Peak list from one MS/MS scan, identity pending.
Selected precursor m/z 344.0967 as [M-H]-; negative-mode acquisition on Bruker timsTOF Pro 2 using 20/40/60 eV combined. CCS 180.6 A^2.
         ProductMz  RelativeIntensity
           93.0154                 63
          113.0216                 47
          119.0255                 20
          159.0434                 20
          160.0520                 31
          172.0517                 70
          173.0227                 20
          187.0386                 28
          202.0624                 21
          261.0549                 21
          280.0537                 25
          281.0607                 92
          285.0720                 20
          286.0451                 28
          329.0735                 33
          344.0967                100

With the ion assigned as [M-H]-, the free molecule has mass 344.0967 + 1.0073 = 345.1040.
Elemental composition C16H13F2N5O2 (+0.7 ppm, RDBE 12), picked from 76 formulas within 10 ppm.
How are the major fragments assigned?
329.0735 C15H9F2N5O2-, loss of a methyl radical (CH3)
172.0517 C9H6N3O-, loss of C7H6F2N2O
160.0520 C8H6N3O-, loss of C8H6F2N2O
113.0216 C6H3F2-, loss of C10H9N5O2
Annotation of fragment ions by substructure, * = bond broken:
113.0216 *c1ccc(F)cc1F
The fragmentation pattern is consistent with COc1ccc(NC(=O)c2ccc(F)cc2F)cc1-n1nnnc1C, formula C16H13F2N5O2.
